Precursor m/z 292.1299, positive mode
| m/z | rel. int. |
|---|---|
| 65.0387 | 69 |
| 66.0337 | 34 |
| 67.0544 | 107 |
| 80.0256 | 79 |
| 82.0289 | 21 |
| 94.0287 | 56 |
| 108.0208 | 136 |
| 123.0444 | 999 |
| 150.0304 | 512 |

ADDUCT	[M+H]+
CANDIDATE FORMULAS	C14H17N3O4 (+2.5 ppm), C12H22NO5P (-3.2 ppm), C12H22FN3S2 (-4.4 ppm), C11H21ClF3NO2 (+4.6 ppm), C9H17F4N3O3 (+6.9 ppm); 25 CHNOPSFCl formulas within 10 ppm
FORMULA	C14H17N3O4
PRECURSOR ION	C14H18N3O4+
FRAGMENTS	150.0304 C6H4N3O2+; 123.0444 C7H7O2+; 108.0208 C4H2N3O+
SMILES	CCOC(=O)c1cn(C)nc1NC(=O)c1ccc(CC)o1
INSTRUMENT	Bruker timsTOF Pro 2
COLLISION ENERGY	60 eV
CCS	166.3
